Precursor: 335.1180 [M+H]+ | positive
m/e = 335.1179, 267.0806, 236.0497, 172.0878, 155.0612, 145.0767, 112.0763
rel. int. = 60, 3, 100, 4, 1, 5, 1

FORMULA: C15H18N4O3S
FRAGMENTS: 236.0497 C10H10N3O2S+; 145.0767 C9H9N2+
GROUPS: lactam; aniline nitrogen; sulfonamide; benzene ring; pyrazole
SMILES: S(=O)(=O)(Nc1cccc(CN2CCCCC2=O)c1)c1cn[nH]c1
NAME: N-{3-[(2-oxopiperidin-1-yl)methyl]phenyl}-1H-pyrazole-4-sulfonamide
INSTRUMENT: Bruker timsTOF Pro 2
COLLISION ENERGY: 20 eV
CCS: 174.6
